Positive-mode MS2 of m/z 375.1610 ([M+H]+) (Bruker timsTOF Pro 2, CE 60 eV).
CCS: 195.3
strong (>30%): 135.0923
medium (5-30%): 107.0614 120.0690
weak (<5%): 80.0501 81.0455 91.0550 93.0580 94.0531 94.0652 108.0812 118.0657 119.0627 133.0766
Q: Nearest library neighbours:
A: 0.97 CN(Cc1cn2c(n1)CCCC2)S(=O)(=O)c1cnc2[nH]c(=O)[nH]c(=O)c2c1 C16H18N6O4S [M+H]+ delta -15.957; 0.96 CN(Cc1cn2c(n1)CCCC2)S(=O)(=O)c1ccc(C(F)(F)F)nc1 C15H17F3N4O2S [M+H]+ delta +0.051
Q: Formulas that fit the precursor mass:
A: C16H27ClN4O2S (-1.6 ppm), C17H22N6O2S (+3.3 ppm), C11H22ClF3N8O (-5.3 ppm), C11H25Cl2FN8O (+6.6 ppm), C13H26Cl2F2N6 (-7.2 ppm); 100 CHNOPSFCl formulas within 10 ppm
Q: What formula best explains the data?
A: C17H22N6O2S
Q: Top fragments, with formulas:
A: 135.0923 C8H11N2+; 120.0690 C7H8N2+; 118.0657 C8H8N+; 107.0614 C6H7N2+; 94.0531 C5H6N2+
Q: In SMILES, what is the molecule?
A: Cc1nn(C)c2ncc(S(=O)(=O)N(C)Cc3cn4c(n3)CCCC4)cc12
Q: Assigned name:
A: N-({5H,6H,7H,8H-imidazo[1,2-a]pyridin-2-yl}methyl)-N,1,3-trimethyl-1H-pyrazolo[3,4-b]pyridine-5-sulfonamide
